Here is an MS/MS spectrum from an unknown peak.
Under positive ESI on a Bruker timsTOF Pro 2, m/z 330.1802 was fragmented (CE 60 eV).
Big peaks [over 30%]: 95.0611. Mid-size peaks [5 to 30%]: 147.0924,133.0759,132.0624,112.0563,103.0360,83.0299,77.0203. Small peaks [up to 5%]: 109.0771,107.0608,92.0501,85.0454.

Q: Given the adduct [M+H]+, what is the neutral mass? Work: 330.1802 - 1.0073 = 329.1729 Da.
Taking C16H22F3N3O from the 33 candidates at 10 ppm (+4.3 ppm error, RDBE 6).
Proposed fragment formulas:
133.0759 C8H9N2+, loss of C8H14F3NO
132.0624 C6H8F2N+, loss of C10H15FN2O
107.0608 C6H7N2+, loss of C10H16F3NO
103.0360 C5H5F2+, loss of C11H18FN3O
85.0454 C5H6F+, loss of C11H17F2N3O
77.0203 C3H3F2+, loss of C13H20FN3O
Cleaved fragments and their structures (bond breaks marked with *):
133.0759 *C(c1cnn(C)c1)C(*)(C)C
107.0608 *CC(*)c1cnn(C)c1
Record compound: 1-[3,3-dimethyl-4-(1-methyl-1H-pyrazol-4-yl)pyrrolidin-1-yl]-2-[1-(trifluoromethyl)cyclopropyl]ethan-1-one [C16H22F3N3O] Cn1cc(C2CN(C(=O)CC3(C(F)(F)F)CC3)CC2(C)C)cn1
